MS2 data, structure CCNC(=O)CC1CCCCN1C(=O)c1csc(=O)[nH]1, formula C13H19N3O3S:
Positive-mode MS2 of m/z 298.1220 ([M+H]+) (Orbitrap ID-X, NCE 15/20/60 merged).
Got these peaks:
# +++ [> 30 %]
84.0805 [C5H10N+],145.9903,211.0537 [C9H11N2O2S+],253.0642 [C11H13N2O3S+]
# ++ [5–30 %]
70.0650 [C4H8N+],127.9798 [C4H2NO2S+],171.1493 [C9H19N2O+],298.1225 [C13H20N3O3S+]
